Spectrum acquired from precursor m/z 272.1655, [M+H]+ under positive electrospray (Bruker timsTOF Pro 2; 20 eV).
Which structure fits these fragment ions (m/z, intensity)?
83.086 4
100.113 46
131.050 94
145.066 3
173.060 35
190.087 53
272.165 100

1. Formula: C17H21NO2
2. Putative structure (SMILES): O=C(CCc1cc2ccccc2o1)NC1CCCCC1
